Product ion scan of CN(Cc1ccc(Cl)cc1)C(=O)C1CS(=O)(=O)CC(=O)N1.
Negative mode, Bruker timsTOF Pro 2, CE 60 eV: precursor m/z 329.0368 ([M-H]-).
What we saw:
strong (>30%): 63.963 [O2S-] 78.987 [CH3O2S-] 110.025 [C5H4NO2-] 111.001 [C6H4Cl-]
medium (5-30%): 65.999 [C3NO-] 79.982 110.033 149.016 150.998
weak (<5%): 68.014 [C3H2NO-] 206.038 [C11H9ClNO-]
CCS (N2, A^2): 247.0
